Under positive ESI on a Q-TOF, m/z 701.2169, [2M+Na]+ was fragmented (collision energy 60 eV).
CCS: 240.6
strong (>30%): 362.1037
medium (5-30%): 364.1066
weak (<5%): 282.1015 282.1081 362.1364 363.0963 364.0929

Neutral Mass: 339.1140
Formula: C16H21NO5S
Fragments: 362.1037 C16H21NNaO5S+
Groups: amide, sulfone, methoxy, benzene ring, pyrrolidine
Smiles: COc1ccc2c(c1)OCC(C(=O)N1CCC(S(C)(=O)=O)C1)C2
